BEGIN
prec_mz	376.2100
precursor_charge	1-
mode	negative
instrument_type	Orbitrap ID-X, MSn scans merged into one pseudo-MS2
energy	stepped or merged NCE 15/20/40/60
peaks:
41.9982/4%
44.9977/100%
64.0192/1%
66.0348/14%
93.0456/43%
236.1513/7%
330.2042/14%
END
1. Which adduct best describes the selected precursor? [M+HCOO]-
2. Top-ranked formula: C16H25N7O
3. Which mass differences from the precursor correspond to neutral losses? CH2O2 (formic acid from the adduct) to 330.2042
4. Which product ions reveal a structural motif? 41.9982 = cyanate
5. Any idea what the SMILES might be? Cc1nc(C)n(CC2CCCN(C(=O)NC(C)c3cn[nH]c3)C2)n1
